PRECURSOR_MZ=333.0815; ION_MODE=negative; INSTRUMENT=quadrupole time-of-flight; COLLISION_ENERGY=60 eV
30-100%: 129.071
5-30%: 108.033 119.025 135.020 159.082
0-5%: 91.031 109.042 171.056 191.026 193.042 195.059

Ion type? [M-H]-
Exact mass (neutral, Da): 334.0884
What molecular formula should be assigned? C17H16ClFN2O2
Moieties: amide, benzene ring, pyridine, aryl fluoride, aryl chloride
2D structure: O=C(Nc1ccncc1F)C1(c2ccc(Cl)cc2)CCOCC1
Compound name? 4-(4-chlorophenyl)-N-(3-fluoropyridin-4-yl)oxane-4-carboxamide
